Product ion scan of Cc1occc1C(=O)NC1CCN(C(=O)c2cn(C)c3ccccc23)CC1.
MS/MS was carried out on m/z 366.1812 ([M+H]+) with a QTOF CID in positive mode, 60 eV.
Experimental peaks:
abundant (30-100%) | 130.0659 [C9H8N+] 158.0611 [C10H8NO+]
less abundant (5-30%) | 103.0550
low abundance (0-5%) | 77.0389 [C6H5+] 128.0504 [C9H6N+]
CCS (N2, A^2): 193.1
